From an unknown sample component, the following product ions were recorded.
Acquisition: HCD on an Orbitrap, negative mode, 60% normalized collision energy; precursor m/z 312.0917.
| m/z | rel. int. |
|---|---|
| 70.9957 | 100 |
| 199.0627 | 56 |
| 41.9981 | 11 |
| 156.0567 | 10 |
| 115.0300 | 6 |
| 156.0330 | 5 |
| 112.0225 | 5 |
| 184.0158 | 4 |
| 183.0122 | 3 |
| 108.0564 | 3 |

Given [M-H]-, one obtains M = 312.0917 + 1.0073 = 313.0990 Da.
There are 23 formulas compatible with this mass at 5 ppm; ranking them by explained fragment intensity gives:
C15H15N5OS -2.4 ppm, 97%
C14H19NO5S +1.9 ppm, 89%
C7H16F5N5OS -1.9 ppm, 89%
A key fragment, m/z 156.0567, matches C9H6N3- derived from C15H15N5OS and has no counterpart in C14H19NO5S.
Fragment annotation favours C15H15N5OS, with a -2.4 ppm error and RDBE of 11.
Which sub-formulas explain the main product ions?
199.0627 C10H7N4O-, loss of C5H7NS
156.0567 C9H6N3-, loss of C6H8N2OS
112.0225 C5H6NS-, loss of C10H8N4O
41.9981 CNO-, loss of C14H14N4S; cyanate
Possible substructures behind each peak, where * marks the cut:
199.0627 *C(=O)Nc1cccc(-c2n[nH]c(C)n2)c1
156.0567 *c1cccc(-c2n[nH]c(C)n2)c1
112.0225 *c1sc(C)nc1C
Best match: Cc1nc(-c2cccc(NC(=O)c3sc(C)nc3C)c2)n[nH]1 [C15H15N5OS]
